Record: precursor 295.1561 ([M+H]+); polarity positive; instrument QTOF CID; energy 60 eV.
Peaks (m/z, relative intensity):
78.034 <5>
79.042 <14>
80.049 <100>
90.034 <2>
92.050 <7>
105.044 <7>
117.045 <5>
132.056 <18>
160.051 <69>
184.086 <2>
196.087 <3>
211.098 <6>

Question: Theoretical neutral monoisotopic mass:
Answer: 294.1481
Question: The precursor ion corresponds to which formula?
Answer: C17H19N4O+
Question: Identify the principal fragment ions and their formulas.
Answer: 160.051 C8H6N3O+, 132.056 C7H6N3+, 105.044 C6H5N2+, 80.049 C5H6N+, 79.042 C5H5N+
Question: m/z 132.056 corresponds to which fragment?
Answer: C7H6N3+
Question: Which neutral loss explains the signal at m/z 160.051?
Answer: C9H13N
Question: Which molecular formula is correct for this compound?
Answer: C17H18N4O
Question: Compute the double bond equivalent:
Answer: 11
Question: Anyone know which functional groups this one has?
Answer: amide, benzene ring, pyridine, imidazole
Question: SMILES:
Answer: c1cnccc1C(=O)Nc1nc2ccccc2n1C(C)(C)C
